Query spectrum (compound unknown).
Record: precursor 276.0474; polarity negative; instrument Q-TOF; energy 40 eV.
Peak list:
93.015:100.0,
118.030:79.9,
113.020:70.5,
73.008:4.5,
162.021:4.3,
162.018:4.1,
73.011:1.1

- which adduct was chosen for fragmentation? [M-H]-
- Computed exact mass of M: 277.0550
- What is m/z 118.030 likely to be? C7H4NO-
- What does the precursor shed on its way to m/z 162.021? C6H4F2
- Top-ranked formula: C14H9F2NO3
- Ring/double-bond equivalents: 10
- Propose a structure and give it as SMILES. O=C(O)c1ccc(NC(=O)c2c(F)cccc2F)cc1
- What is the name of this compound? 4-(2,6-difluorobenzamido)benzoic acid
